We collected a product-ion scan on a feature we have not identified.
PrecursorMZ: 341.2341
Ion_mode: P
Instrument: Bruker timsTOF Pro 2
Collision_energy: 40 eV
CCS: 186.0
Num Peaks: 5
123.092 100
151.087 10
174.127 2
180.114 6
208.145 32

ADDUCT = [M+H]+
NEUTRAL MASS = 340.2263
FORMULA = C20H28N4O
NAME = N-[3-(1,2,3,4-tetrahydroisoquinolin-2-yl)propyl]-2-(1,3,5-trimethyl-1H-pyrazol-4-yl)acetamide
SMILES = Cc1nn(C)c(C)c1CC(=O)NCCCN1CCc2ccccc2C1
